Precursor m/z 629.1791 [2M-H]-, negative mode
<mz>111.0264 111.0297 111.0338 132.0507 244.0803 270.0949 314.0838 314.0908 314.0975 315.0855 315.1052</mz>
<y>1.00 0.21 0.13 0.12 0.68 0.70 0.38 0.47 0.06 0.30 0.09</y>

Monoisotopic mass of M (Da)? 315.0929. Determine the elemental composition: C17H17NO3S. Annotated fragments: 270.0949 C16H16NOS-, 244.0803 C14H14NOS-, 111.0264 C6H7S-. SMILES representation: Cc1cc(C(=O)Nc2ccc(C3CC3C(=O)O)cc2)c(C)s1. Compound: rac-(1R,2R)-2-[4-(2,5-dimethylthiophene-3-amido)phenyl]cyclopropane-1-carboxylic acid. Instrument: Bruker timsTOF Pro 2. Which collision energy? 60 eV. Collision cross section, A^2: 247.7.
